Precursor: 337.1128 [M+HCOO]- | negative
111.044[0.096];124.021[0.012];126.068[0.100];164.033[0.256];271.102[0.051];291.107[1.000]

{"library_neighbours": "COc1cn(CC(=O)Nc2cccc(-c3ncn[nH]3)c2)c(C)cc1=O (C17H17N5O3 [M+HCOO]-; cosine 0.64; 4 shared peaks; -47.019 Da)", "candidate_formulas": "C11H15F3N4O2 (-0.4 ppm), C9H12N10O2 (+0.4 ppm), C9H20F3N2O3P (-6.0 ppm), C13H18F2O5 (+8.1 ppm), C7H11F3N10 (+8.8 ppm); 30 CHNOPSFCl formulas within 10 ppm", "formula": "C11H15F3N4O2", "fragments": "291.107 C11H14F3N4O2-; 164.033 C6H5F3NO-; 111.044 C4H6F3-", "groups": "methoxy, urea, pyrazole, trifluoromethyl", "smiles": "COc1nn(C)cc1NC(=O)NCC1CC1C(F)(F)F", "name": "rac-1-(3-methoxy-1-methyl-1H-pyrazol-4-yl)-3-{[(1R,2R)-2-(trifluoromethyl)cyclopropyl]methyl}urea", "instrument": "Bruker timsTOF Pro 2", "collision_energy": "stepped 20/40/60 eV", "ccs": "176.4"}
